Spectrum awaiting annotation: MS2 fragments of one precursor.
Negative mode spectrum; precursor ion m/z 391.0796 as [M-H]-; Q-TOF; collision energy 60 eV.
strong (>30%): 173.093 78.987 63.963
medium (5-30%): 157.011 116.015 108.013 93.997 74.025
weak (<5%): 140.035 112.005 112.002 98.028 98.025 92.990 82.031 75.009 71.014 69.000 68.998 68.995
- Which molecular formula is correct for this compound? C12H19F3N2O7S
- Enter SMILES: CS(=O)(=O)N(CC(=O)O)CC1CN(C(=O)COCC(F)(F)F)CCO1
